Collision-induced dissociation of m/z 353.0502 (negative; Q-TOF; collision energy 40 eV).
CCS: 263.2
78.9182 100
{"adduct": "[M-H]-", "formula": "C15H19BrN2O3", "fragments": "78.9182 Br-", "smiles": "CC(=O)NC1CCCN(C(C(=O)O)c2cccc(Br)c2)C1"}
